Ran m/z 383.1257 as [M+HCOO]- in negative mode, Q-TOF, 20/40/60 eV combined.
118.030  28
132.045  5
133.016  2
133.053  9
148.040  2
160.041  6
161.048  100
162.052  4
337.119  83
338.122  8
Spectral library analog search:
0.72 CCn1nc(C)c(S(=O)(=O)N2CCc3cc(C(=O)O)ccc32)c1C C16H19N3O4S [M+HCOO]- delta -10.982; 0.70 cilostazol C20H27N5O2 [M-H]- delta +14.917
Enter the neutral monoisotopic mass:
338.1267
Anyone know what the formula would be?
C19H18N2O4
Any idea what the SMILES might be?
N#Cc1ccc(OCC(O)COc2ccc3c(c2)CCC(=O)N3)cc1
